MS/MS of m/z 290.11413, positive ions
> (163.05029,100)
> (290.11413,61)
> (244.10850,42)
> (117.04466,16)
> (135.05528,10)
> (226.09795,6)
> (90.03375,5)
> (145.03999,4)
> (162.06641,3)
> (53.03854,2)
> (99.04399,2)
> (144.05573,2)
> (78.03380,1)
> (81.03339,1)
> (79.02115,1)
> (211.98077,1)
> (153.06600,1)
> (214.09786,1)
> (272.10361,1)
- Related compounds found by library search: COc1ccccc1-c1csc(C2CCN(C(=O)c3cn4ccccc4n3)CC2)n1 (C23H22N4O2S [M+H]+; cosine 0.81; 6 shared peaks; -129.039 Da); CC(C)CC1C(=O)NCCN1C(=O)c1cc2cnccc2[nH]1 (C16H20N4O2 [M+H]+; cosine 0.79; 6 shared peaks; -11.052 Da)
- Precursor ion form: [M+H]+
- Formula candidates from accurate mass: C7H12F5N7 (-2.0 ppm), C14H15N3O4 (+2.1 ppm), C15H11N7 (-2.6 ppm), C12H17F2N3OS (+2.8 ppm), C10H22F2NO2PS (-2.9 ppm); 17 CHNOPSFCl formulas within 5 ppm
- Which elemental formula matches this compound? C14H15N3O4
- Which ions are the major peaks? 244.10850 C13H14N3O2+, 226.09795 C13H12N3O+, 145.03999 C8H5N2O+, 117.04466 C7H5N2+, 90.03375 C6H4N+
- Detected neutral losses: CH2O2 (formic acid (or H2O + CO)) to 244.10850
- Putative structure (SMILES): O=C(NC1(C(=O)O)CCOCC1)c1cn2ccccc2n1
- MS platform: Orbitrap ID-X
- CE: stepped or merged NCE 15/20/30/60
